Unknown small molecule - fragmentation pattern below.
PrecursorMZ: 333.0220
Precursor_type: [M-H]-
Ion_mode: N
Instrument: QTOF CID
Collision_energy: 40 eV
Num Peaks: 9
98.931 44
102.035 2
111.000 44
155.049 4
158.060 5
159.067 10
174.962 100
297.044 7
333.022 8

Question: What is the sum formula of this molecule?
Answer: C14H11ClN4O2S
Question: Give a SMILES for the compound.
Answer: O=S(=O)(Nc1cc(-c2ccncc2)n[nH]1)c1ccccc1Cl
